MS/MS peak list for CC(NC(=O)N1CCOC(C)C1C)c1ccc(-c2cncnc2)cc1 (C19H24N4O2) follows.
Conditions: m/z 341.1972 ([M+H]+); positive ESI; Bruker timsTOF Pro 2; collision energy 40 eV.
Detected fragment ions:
strong (>30%): 116.107 183.092
medium (5-30%): 128.064 129.071 156.081 168.069 226.099
weak (<5%): 74.060 98.098
Ion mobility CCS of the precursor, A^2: 192.1
